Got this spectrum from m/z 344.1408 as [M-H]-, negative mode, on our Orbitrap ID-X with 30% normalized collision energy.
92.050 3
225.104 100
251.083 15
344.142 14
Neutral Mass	345.1477
Formula	C21H19N3O2
Fragments	251.083 C15H11N2O2-; 225.104 C14H13N2O-
Name	N-{4-[(anilinocarbonyl)amino]-2-methylphenyl}benzamide
Smiles	Cc1cc(NC(=O)Nc2ccccc2)ccc1NC(=O)c1ccccc1
